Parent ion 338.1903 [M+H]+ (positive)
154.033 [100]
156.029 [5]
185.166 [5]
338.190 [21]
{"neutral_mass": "337.1824", "formula": "C17H27N3O2S", "fragments": "185.166 C10H21N2O+; 154.033 C7H8NOS+", "smiles": "Cc1nc(CCC(=O)N2CCC(C(=O)N(C)C(C)C)CC2)cs1", "instrument": "Bruker timsTOF Pro 2", "collision_energy": "20 eV", "ccs": "182.2"}
